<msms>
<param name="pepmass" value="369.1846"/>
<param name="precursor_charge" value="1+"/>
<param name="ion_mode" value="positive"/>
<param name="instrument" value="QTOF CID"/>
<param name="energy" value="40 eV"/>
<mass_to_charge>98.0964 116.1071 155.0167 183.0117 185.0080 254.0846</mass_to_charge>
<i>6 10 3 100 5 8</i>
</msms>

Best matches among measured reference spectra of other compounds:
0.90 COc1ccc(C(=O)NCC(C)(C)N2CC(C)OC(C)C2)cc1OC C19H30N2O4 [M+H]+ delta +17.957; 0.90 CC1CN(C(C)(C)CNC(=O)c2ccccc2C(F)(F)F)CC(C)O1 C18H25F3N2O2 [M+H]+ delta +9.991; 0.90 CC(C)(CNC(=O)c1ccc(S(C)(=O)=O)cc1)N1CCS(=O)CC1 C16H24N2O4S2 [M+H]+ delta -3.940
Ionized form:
[M+H]+
Formulas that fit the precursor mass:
C11H28N8O2S2 (-0.9 ppm), C18H28N2O4S (+0.9 ppm), C20H30Cl2N2 (-3.5 ppm), C15H27ClF2N4O2 (-4.7 ppm), C14H24N8O2S (+8.2 ppm); 64 CHNOPSFCl formulas within 10 ppm
Proposed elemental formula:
C18H28N2O4S
Compound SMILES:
CC1CN(C(C)(C)CNC(=O)c2cccc(S(C)(=O)=O)c2)CC(C)O1
